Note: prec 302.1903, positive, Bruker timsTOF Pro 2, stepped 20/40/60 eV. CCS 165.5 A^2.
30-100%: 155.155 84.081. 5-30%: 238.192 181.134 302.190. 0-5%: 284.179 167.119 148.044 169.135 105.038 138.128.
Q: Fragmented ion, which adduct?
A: [M+H]+
Q: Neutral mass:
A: 301.1824
Q: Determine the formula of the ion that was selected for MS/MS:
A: C14H28N3O2S+
Q: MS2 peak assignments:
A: 238.192 C13H24N3O+; 181.134 C10H17N2O+; 155.155 C9H19N2+; 84.081 C5H10N+
Q: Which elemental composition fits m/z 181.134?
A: C10H17N2O+
Q: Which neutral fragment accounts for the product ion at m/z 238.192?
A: CH4OS
Q: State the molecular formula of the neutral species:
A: C14H27N3O2S
Q: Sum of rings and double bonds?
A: 3
Q: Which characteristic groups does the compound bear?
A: tertiary amine; urea; pyrrolidine
Q: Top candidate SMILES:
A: CC(CS(C)=O)NC(=O)N1CCC(CN2CCCC2)C1
